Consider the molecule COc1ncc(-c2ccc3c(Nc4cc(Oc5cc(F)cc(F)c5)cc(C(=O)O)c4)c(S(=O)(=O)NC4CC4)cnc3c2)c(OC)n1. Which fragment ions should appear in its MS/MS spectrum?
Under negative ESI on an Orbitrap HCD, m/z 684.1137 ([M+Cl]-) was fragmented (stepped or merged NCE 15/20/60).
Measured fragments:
+++ [above 30% of base peak]: 483.126	648.134 | ++ [5-30%]: 129.015	437.084	439.100	467.094	468.103	469.110
